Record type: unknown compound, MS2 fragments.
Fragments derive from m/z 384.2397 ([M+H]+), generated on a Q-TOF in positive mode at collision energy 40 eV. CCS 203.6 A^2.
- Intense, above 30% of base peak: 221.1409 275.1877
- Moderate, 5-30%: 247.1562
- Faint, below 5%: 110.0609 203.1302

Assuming [M+H]+, what neutral mass results? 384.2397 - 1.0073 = 383.2324 Da.
Of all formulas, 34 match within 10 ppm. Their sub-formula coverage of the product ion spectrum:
C21H29N5O2 +0.8 ppm, 100%
C21H37NOS2 +2.0 ppm, 100%
C18H30FN5O3 -2.2 ppm, 100%
C19H34N3O3P -3.5 ppm, 100%
C20H33NO6 +4.3 ppm, 100%
The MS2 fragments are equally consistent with C21H29N5O2 and with C20H33NO6; C21H29N5O2 is the formula (+0.8 ppm, RDBE 10).
Identify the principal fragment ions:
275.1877 C15H23N4O+, loss of C6H7NO
247.1562 C13H19N4O+, loss of C8H11NO
221.1409 C11H17N4O+, loss of C10H13NO
Putative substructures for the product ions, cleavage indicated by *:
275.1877 *C1CCN(c2cc(N3CCCC(CO)C3)ncn2)CC1
This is [1-(6-{4-[(3-methylpyridin-4-yl)oxy]piperidin-1-yl}pyrimidin-4-yl)piperidin-3-yl]methanol (C21H29N5O2): Cc1cnccc1OC1CCN(c2cc(N3CCCC(CO)C3)ncn2)CC1
